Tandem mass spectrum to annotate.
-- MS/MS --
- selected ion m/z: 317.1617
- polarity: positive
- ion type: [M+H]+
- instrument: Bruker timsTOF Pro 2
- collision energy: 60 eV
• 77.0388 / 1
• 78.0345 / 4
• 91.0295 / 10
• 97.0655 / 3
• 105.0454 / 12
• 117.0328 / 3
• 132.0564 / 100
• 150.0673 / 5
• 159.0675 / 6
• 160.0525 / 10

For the [M+H]+ case the neutral comes to 317.1617 - 1.0073 = 316.1544 Da.
Neutral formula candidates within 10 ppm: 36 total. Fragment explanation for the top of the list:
C16H20N4O3 +2.8 ppm, 100%
C10H21N8O2P +6.1 ppm, 100%
C9H17FN10O2 +7.7 ppm, 100%
Equal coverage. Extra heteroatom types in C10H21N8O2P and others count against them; C16H20N4O3 stands (+2.8 ppm, RDBE 9).
Annotated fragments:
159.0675 C8H7N4+, loss of C8H14O3
132.0564 C7H6N3+, loss of C9H15NO3
78.0345 C5H4N+, loss of C11H17N3O3
Fragments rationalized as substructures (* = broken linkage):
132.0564 *c1ccnc2c1ncn2C
Taken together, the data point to Cn1cnc2c(C(=O)N3CCOC4(CCCOC4)C3)ccnc21 (C16H20N4O3).
